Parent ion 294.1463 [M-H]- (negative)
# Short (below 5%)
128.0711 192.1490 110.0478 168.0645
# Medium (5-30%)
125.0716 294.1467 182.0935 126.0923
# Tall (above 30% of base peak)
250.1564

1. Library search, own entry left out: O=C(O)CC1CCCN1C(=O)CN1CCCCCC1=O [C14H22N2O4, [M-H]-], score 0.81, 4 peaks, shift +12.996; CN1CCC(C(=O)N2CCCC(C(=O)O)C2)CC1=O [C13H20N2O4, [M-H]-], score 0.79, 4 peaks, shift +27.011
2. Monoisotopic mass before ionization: 295.1532
3. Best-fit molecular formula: C14H21N3O4
4. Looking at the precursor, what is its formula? C14H20N3O4-
5. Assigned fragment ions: 250.1564 C13H20N3O2-, 182.0935 C8H12N3O2-, 125.0716 C6H9N2O-
6. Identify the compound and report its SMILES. O(CC(=O)N1CCCC1CC(=O)O)c1c(C)nn(C)c1C
7. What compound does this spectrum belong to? 2-(1-{2-[(1,3,5-trimethyl-1H-pyrazol-4-yl)oxy]acetyl}pyrrolidin-2-yl)acetic acid
8. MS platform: Bruker timsTOF Pro 2
9. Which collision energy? 20 eV
10. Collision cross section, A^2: 167.9
